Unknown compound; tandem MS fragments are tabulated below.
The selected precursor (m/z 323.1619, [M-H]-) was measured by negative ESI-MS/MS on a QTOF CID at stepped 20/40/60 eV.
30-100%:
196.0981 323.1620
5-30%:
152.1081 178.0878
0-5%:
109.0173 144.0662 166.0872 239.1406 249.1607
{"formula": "C16H24N2O5", "smiles": "O=C(O)CC1CN(C(=O)C2CC(=O)N(C3CCCC3)C2)CCO1"}
